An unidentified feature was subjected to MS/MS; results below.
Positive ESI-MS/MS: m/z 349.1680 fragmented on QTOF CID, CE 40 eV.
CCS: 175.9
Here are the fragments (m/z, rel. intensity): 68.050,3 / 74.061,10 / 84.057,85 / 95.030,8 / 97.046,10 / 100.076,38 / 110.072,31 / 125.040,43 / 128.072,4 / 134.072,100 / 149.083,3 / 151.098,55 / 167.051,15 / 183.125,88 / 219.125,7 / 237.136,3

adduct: [M+H]+
formula: C17H21FN4O3
smiles: COC1CC(c2nc(C)n[nH]2)N(C(=O)CCOc2ccc(F)cc2)C1
